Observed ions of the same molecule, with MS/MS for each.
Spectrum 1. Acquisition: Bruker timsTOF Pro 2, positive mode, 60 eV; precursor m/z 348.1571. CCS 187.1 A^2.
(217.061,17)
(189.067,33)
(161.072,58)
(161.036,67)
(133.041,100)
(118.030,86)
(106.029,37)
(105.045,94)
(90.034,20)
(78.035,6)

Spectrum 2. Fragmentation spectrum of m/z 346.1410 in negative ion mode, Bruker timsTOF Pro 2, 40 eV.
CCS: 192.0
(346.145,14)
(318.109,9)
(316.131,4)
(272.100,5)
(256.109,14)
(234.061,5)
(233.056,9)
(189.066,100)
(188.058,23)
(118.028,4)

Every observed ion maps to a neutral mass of 347.1498 from 348.1571 as [M+H]+, 347.1483 from 346.1410 as [M-H]-.
FORMULA: C17H21N3O5
FRAGMENTS: from the [M+H]+ precursor, 189.067 C10H9N2O2+, 161.072 C9H9N2O+, 161.036 C8H5N2O2+, 133.041 C7H5N2O+, 106.029 C6H4NO+
SMILES: CCn1c(=O)[nH]c2cc(C(=O)N3CC(C)OC(CO)C3)ccc2c1=O
